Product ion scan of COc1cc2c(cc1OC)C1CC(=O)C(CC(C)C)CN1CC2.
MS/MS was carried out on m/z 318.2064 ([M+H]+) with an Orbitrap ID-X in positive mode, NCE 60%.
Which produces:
          mz       I(rel)
-------------------------
     81.0697          139
    105.0698          140
    112.1121          115
    121.0648          165
    145.0649          114
    146.0727          121
    150.0676          390
    159.0807          136
    160.0884         1000
    165.0913          671
    176.0837          536
    177.0916          350
    188.0837          141
    189.0915          150
    190.0866          361
    191.1071          960
    192.1022          204
    205.1103          111
    206.1183          375
    220.1341          160
